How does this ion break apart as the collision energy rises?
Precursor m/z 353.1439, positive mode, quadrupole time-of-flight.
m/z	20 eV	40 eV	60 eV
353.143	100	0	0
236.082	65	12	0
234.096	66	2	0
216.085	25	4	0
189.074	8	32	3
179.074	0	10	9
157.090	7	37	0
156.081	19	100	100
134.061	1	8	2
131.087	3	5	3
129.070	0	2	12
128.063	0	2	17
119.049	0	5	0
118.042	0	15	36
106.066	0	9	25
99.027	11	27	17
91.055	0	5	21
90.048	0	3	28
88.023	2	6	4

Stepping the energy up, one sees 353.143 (C19H21N4OS+) lose its lead to 156.081 (C11H10N+).
1. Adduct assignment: [M+H]+
2. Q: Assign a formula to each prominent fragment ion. 236.082 C14H10N3O+, 234.096 C13H16NOS+, 216.085 C13H14NS+, 157.090 C11H11N+, 156.081 C11H10N+, 106.066 C7H8N+, 99.027 C5H7S+, 91.055 C7H7+
3. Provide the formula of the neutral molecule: C19H20N4OS
4. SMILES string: O=C(NC1CCSCC1)c1ccc(Cn2nnc3ccccc32)cc1
